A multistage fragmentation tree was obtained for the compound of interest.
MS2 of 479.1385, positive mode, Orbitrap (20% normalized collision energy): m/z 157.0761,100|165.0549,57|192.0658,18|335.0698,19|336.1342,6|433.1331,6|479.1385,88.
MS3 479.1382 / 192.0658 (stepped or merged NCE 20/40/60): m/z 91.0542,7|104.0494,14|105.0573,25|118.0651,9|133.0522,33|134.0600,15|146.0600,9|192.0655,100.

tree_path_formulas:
C24H23N4O5S+, minus C14H13N3O2S gives C10H10NO3+
adduct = [M+H]+
formula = C24H22N4O5S
class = Organoheterocyclic compounds > Azoles > Pyrazoles
smiles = O=C(O)COc1cccc(CN(Cc2ccc(-n3cccn3)cc2)S(=O)(=O)c2cccnc2)c1
name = Taprenepag
